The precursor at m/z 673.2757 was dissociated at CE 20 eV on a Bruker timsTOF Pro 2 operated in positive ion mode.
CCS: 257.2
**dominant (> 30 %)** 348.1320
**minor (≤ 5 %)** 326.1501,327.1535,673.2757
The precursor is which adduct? [2M+Na]+
Anyone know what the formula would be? C18H19N3O3
